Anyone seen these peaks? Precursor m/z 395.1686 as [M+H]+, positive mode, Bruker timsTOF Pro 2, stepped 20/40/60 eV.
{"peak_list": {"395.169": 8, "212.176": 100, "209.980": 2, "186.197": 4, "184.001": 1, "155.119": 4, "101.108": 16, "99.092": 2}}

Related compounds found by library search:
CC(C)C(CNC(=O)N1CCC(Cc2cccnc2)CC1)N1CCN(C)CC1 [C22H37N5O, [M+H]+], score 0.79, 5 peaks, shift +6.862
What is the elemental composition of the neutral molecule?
C17H26N6OS2
Which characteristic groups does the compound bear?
tertiary amine, urea, piperazine, thiophene
Top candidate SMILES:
CC(C)C(CNC(=O)Nc1nnc(-c2ccsc2)s1)N1CCN(C)CC1
